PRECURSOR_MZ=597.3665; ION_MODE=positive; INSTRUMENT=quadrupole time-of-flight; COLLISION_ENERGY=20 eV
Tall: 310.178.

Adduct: [2M+Na]+
Formula: C18H25NO2
